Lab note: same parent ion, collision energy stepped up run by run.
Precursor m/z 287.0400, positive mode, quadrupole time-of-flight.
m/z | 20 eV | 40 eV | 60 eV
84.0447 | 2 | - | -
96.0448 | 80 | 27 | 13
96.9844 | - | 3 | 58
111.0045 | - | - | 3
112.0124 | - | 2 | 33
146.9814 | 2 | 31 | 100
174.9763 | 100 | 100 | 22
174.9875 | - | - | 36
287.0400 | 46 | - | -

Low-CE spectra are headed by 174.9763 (C7H2ClF2O+); high-CE spectra are headed by 146.9814 (C6H2ClF2+).
Adduct	[M+H]+
Formula	C12H9ClF2N2O2
Name	2-chloro-4,5-difluoro-N-[(5-methyl-1,3-oxazol-2-yl)methyl]benzamide
Smiles	Cc1cnc(CNC(=O)c2cc(F)c(F)cc2Cl)o1
